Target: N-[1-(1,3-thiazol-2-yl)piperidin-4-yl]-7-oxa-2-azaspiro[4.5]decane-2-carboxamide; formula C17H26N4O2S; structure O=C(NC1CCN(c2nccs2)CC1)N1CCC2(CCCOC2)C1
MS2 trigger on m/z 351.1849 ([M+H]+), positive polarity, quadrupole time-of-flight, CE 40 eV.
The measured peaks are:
113.017 302
114.056 87
138.092 180
142.123 332
167.064 255
168.103 135
210.070 999
